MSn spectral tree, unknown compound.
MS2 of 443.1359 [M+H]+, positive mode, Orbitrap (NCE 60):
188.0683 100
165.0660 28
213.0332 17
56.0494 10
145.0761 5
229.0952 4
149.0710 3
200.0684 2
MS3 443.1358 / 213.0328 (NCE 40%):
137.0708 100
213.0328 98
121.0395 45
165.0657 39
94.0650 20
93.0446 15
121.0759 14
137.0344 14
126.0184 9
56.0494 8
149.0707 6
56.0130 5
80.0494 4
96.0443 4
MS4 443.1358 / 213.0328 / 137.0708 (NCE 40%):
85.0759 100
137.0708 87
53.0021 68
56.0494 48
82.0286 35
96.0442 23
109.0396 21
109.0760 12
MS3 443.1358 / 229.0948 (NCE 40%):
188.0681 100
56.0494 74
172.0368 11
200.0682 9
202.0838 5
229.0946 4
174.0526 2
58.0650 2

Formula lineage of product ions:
C19H22F3N4O3S+, minus C11H13F3N2 gives C8H9N2O3S+, minus CO2S gives C7H9N2O+
C19H22F3N4O3S+, minus C8H10N2O3S gives C11H12F3N2+
1. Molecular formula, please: C19H21F3N4O3S
2. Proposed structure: O=C1NCCCn2cc(S(=O)(=O)N3CCN(c4cccc(C(F)(F)F)c4)CC3)cc21
3. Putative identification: 8-({4-[3-(TRIFLUOROMETHYL)PHENYL]PIPERAZIN-1-YL}SULFONYL)-1H,2H,3H,4H,5H-PYRROLO[1,2-A][1,4]DIAZEPIN-1-ONE
